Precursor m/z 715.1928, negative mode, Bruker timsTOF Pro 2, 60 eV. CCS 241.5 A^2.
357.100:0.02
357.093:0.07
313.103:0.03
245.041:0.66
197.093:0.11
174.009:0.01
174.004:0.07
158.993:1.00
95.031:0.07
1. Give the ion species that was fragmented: [2M-H]-
2. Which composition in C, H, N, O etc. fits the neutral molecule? C15H19FN2O5S
3. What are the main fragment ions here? 197.093 C9H13N2O3-, 158.993 C6H4FO2S-, 95.031 C6H4F-
4. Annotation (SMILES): N(C(=O)C(C)NS(=O)(=O)c1ccc(F)cc1)C1(CC(=O)O)CCC1
